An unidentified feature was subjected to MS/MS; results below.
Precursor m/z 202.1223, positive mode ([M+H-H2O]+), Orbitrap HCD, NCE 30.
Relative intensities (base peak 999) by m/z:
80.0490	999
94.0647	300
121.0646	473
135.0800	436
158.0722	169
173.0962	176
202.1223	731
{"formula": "C13H17NO2", "smiles": "c1(OC)ccc(C(=O)C2CCNCC2)cc1"}
